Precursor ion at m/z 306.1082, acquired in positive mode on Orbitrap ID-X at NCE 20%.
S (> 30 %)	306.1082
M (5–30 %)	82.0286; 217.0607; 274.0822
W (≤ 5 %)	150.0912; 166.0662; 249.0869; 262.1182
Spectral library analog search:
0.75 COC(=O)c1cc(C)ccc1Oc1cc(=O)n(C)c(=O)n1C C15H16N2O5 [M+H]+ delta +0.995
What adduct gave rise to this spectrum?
[M+H]+
Monoisotopic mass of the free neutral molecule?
305.1012
Formulas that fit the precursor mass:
C14H15N3O5 (-0.8 ppm), C17H20ClNS (+1.4 ppm), C9H16ClN7O3 (+2.0 ppm), C7H21ClN5O4P (-3.4 ppm), C9H15F4N3O4 (+3.5 ppm); 20 CHNOPSFCl formulas within 5 ppm
Formula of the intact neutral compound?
C14H15N3O5
Product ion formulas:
274.0822 C13H12N3O4+, 217.0607 C11H9N2O3+
Write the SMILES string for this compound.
COC(=O)Nc1cccc(Oc2cc(=O)n(C)c(=O)n2C)c1
